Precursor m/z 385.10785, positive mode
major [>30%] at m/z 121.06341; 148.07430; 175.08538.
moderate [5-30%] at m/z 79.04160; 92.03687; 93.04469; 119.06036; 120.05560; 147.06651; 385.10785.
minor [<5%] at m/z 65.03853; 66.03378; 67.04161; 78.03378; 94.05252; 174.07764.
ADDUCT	[M+H]+
CANDIDATE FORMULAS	C17H16N6O3S (+0.3 ppm), C9H17F5N6O3S (+0.7 ppm), C13H15F2N8O2P (-4.7 ppm); 84 CHNOPSFCl formulas within 5 ppm
FORMULA	C17H16N6O3S
FRAGMENTS	175.08538 C8H9N5+, 147.06651 C7H7N4+, 94.05252 C5H6N2+, 93.04469 C5H5N2+, 92.03687 C5H4N2+, 79.04160 C5H5N+
RDBE	13
SMILES	Cn1cnnc1-c1cncc(NS(=O)(=O)c2ccc3c(c2)CCC(=O)N3)c1
INSTRUMENT	Orbitrap ID-X, MSn scans merged into one pseudo-MS2
COLLISION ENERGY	stepped or merged NCE 20/40/45/60
